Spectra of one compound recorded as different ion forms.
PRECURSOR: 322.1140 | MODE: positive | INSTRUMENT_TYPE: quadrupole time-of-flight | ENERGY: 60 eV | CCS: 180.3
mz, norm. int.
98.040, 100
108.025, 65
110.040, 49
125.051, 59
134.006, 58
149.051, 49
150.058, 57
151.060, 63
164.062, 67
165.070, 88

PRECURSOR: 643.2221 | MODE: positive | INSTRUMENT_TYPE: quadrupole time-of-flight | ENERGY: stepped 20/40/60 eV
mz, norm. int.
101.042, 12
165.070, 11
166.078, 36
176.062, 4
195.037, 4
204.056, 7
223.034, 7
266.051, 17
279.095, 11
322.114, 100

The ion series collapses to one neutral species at 321.1067 from 322.1140 as [M+H]+; 321.1074 from 643.2221 as [2M+H]+.
formula: C14H16FN5OS
fragments: from the [M+H]+ precursor, 110.040 C6H5FN+; 108.025 C6H3FN+
smiles: C=C(C)CSCC(=O)Nc1cc(-n2nnnc2C)ccc1F
